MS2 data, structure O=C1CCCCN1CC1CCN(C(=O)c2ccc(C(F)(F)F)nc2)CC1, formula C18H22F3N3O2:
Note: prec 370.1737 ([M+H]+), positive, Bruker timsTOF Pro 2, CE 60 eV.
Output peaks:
**small peaks, below 5%** 179.155,100.077,96.082
**mid-size peaks, 5-30%** 126.016,96.025,84.082
**big peaks, above 30% of base peak** 174.017,146.022
